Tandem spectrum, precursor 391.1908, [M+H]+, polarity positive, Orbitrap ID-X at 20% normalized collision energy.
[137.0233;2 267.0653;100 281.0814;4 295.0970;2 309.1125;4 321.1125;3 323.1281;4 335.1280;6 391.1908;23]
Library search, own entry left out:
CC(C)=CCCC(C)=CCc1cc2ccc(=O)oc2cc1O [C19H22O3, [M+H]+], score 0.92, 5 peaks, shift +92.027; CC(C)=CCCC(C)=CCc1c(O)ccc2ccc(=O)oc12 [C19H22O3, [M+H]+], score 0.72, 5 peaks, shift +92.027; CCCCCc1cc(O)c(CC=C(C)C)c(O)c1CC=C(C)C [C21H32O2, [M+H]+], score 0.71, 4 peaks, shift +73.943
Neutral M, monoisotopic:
390.1831
Elemental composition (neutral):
C25H26O4
To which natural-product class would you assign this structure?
Shikimates and Phenylpropanoids / Isoflavonoids / Isoflavones
Report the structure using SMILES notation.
CC(C)=CCCC(C)=CCc1cc(-c2coc3cc(O)ccc3c2=O)ccc1O
Exam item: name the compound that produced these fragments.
Corylifol A
Typical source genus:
Cullen
